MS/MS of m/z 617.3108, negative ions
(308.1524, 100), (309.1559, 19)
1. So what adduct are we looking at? [2M-H]-
2. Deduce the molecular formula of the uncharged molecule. C17H19N5O
3. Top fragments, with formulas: 308.1524 C17H18N5O-
4. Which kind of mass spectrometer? Bruker timsTOF Pro 2
5. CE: 20 eV
6. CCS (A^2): 253.1
